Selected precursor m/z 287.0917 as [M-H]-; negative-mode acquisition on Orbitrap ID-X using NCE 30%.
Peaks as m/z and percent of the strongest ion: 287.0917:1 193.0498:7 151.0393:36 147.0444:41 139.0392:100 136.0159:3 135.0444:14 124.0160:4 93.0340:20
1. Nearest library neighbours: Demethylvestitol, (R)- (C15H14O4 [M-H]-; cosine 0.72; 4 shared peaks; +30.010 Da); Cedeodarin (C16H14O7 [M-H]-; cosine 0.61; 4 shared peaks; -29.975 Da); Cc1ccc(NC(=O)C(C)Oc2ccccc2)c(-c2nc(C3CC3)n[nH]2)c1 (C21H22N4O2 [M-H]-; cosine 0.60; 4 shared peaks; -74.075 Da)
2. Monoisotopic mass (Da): 288.0998
3. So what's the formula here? C16H16O5
4. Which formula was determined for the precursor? C16H15O5-
5. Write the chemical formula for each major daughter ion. 151.0393 C8H7O3-; 147.0444 C9H7O2-; 139.0392 C7H7O3-; 135.0444 C8H7O2-; 93.0340 C6H5O-
6. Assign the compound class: Phenylpropanoids and polyketides / Linear 1,3-diarylpropanoids
7. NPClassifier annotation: Shikimates and Phenylpropanoids / Flavonoids
8. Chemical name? Loureirin D
9. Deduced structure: COc1cc(O)cc(O)c1CCC(=O)c1ccc(O)cc1
10. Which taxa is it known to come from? Dracaena cochinchinensis
